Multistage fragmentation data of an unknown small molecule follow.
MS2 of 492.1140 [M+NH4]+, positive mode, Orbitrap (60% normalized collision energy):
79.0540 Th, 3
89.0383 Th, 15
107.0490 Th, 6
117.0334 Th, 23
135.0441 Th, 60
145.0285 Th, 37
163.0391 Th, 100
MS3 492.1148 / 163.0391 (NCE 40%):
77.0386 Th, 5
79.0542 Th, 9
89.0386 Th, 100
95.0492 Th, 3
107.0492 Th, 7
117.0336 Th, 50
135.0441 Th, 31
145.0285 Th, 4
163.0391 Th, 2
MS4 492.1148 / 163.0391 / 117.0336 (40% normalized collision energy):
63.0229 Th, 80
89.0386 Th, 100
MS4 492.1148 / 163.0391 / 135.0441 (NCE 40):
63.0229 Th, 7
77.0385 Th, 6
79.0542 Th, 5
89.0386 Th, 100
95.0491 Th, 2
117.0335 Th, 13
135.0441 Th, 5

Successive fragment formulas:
C22H22NO12+, minus C13H15NO9 gives C9H7O3+, minus CH2O2 gives C8H5O+
C22H22NO12+, minus C13H15NO9 gives C9H7O3+, minus CO gives C8H7O2+
FORMULA: C22H18O12
NP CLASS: Shikimates and Phenylpropanoids; Phenylpropanoids (C6-C3)
SMILES: O=C(C=Cc1ccc(O)c(O)c1)OC(C(=O)O)C(OC(=O)C=Cc1ccc(O)c(O)c1)C(=O)O
NAME: Chicoric acid
